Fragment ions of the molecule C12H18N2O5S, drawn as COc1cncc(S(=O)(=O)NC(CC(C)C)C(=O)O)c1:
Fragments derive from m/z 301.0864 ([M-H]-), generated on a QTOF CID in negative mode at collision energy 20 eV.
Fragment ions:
# ProductMz|relative abundance|ion
108.045|8|C6H6NO-
172.007|91|C6H6NO3S-
187.018|55|C6H7N2O3S-
301.086|100|C12H17N2O5S-
